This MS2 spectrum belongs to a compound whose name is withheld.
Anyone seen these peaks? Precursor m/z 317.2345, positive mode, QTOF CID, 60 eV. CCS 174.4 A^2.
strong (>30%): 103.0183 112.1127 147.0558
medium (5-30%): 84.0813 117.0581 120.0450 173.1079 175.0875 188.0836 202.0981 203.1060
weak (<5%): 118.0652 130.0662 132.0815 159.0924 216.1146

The [M+H]+ assignment implies a neutral mass of 317.2345 - 1.0073 = 316.2272 Da.
Entry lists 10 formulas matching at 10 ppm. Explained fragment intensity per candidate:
C15H29FN4O2 -0.7 ppm, 47%
C16H33N2O2P -2.3 ppm, 49%
C18H28N4O +2.9 ppm, 100%
Going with C18H28N4O here - most fragments fit it, +2.9 ppm off, RDBE 7.
Product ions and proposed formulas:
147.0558 C8H7N2O+, loss of C10H22N2
120.0450 C7H6NO+, loss of C11H23N3
112.1127 C7H14N+, loss of C11H15N3O
103.0183 C7H3O+, loss of C11H26N4
84.0813 C5H10N+, loss of C13H19N3O; tetrahydropyridinium (piperidine type)
Bond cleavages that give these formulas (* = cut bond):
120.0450 *c1ccc(C(N)=O)cc1
112.1127 *CCN1CCCCC1
103.0183 *C(=O)c1ccc(*)cc1
84.0813 *N1CCCCC1
Correct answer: N1(CCN2CCN(c3ccc(C(N)=O)cc3)CC2)CCCCC1 with formula C18H28N4O
